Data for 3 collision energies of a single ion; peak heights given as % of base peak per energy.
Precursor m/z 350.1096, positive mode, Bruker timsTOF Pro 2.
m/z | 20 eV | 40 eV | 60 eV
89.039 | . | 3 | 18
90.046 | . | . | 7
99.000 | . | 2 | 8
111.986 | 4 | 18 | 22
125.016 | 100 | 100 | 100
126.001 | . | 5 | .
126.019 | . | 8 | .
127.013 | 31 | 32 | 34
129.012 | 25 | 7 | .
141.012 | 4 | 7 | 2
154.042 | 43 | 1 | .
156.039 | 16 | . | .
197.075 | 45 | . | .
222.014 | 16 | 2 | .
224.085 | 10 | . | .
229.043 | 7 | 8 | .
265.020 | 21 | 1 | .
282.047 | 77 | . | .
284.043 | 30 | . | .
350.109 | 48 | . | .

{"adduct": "[M+H]+", "fragments": "282.047 C12H13ClN3OS+, 265.020 C12H10ClN2OS+, 197.075 C9H13N2OS+, 154.042 C8H9ClN+, 125.016 C7H6Cl+, 111.986 C4H2NOS+, 89.039 C7H5+", "formula": "C17H20ClN3OS", "name": "2-(aminomethyl)-N-[(2-chlorophenyl)methyl]-N-cyclopentyl-1,3-thiazole-4-carboxamide", "smiles": "NCc1nc(C(=O)N(Cc2ccccc2Cl)C2CCCC2)cs1"}
